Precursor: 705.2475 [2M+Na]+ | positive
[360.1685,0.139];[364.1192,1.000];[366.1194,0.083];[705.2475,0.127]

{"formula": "C16H23NO5S", "precursor_ion": "C32H46N2NaO10S2+", "rdbe": "6", "instrument": "Bruker timsTOF Pro 2", "collision_energy": "20 eV", "ccs": "263.9"}
